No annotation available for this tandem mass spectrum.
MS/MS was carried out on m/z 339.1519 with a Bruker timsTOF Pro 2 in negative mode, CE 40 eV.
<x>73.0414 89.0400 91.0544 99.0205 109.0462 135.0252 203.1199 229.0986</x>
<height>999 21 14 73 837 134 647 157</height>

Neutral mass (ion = [M-H]-): 339.1519 + 1.0073 = 340.1592 Da.
45 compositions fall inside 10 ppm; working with C20H21FN2O2 (+1.4 ppm; RDBE 11).
My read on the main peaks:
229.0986 C13H13N2O2-, loss of C7H7F
135.0252 C8H4FO-, loss of C12H16N2O
109.0462 C7H6F-, loss of C13H14N2O2
99.0205 C3H3N2O2-, loss of C17H17F
73.0414 C2H5N2O-, loss of C18H15FO
Identified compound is 2-(3-fluorophenyl)-N-{[(1,2,3,4-tetrahydronaphthalen-1-yl)carbamoyl]methyl}acetamide; C20H21FN2O2; O=C(Cc1cccc(F)c1)NCC(=O)NC1CCCc2ccccc21
Note: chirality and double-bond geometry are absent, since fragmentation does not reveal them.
